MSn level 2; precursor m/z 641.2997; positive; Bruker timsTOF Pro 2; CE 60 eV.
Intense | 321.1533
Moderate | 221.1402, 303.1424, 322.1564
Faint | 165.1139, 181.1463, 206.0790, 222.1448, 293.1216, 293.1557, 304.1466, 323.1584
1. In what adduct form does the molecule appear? [2M+H]+
2. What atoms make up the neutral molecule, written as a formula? C13H19F3N4O2
3. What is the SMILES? C1CC(c2nncn2CC)CCN1C(=O)COCC(F)(F)F
